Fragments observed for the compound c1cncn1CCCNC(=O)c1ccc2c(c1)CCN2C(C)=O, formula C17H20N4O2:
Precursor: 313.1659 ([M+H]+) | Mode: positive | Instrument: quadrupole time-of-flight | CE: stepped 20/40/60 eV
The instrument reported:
strong (>30%): 146.0605 188.0713 245.1294
medium (5-30%): 118.0655 313.1667
weak (<5%): 117.0575
CCS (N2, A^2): 183.5
